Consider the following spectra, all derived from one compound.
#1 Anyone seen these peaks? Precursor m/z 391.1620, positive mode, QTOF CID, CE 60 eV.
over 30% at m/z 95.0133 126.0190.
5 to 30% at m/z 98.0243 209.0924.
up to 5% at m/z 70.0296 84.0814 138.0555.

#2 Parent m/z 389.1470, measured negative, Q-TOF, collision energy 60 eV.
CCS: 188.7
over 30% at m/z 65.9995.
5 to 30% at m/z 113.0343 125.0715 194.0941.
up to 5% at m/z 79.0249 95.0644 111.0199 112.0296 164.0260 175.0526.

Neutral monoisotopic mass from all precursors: 390.1547 from 391.1620 as [M+H]+; 390.1543 from 389.1470 as [M-H]-.
formula: C18H22N4O6
fragments: from the [M+H]+ precursor, 209.0924 C10H13N2O3+; 138.0555 C7H8NO2+; 126.0190 C5H4NO3+; 98.0243 C4H4NO2+; 95.0133 C5H3O2+
smiles: COc1cc(C(=O)N2CCCC2CNC(=O)C(C)NC(=O)c2ccco2)on1
